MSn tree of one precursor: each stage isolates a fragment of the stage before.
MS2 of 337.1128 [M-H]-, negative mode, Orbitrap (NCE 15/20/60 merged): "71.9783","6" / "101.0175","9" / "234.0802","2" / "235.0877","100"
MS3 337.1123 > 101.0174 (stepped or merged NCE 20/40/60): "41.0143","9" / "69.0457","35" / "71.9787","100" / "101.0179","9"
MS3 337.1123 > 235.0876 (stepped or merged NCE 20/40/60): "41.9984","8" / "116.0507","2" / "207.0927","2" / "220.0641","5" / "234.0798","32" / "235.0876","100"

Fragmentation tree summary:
C18H17N4OS- -(C15H12N2O)-> C3H5N2S-
C18H17N4OS- -(C3H6N2S)-> C15H11N2O-
- Predicted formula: C18H18N4OS
- Elucidated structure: CCNC(=S)Nn1c(-c2ccc(C)cc2)nc2ccccc2c1=O
